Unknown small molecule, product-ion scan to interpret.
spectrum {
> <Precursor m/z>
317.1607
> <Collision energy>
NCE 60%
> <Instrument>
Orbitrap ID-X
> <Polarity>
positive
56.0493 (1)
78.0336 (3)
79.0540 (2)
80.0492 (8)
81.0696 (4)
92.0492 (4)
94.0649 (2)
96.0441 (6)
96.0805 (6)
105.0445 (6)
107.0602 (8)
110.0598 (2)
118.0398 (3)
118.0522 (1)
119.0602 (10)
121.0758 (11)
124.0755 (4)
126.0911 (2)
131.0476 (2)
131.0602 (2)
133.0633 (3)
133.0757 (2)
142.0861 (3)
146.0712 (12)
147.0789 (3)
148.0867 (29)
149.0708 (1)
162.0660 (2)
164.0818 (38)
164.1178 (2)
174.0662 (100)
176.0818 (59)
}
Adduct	[M+H]+
Formula	C16H20N4O3
Smiles	Cc1nn(C)c2ncc(C(=O)N3CCCC(CC(=O)O)C3)cc12
Name	2-(1-{1,3-dimethyl-1H-pyrazolo[3,4-b]pyridine-5-carbonyl}piperidin-3-yl)acetic acid
